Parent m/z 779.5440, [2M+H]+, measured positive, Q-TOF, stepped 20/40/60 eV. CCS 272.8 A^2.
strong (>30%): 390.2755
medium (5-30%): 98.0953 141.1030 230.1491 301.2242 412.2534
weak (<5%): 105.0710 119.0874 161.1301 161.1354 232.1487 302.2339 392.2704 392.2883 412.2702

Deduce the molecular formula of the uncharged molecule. C22H35N3O3
Which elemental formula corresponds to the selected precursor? C44H71N6O6+
Product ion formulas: 161.1354 C12H17+, 141.1030 C7H13N2O+
Common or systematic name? 2-[(1-{[2,2-dimethyl-1-(2-methylphenyl)propyl]carbamoyl}azepan-4-yl)(methyl)amino]acetic acid
What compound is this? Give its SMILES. Cc1ccccc1C(NC(=O)N1CCCC(N(C)CC(=O)O)CC1)C(C)(C)C
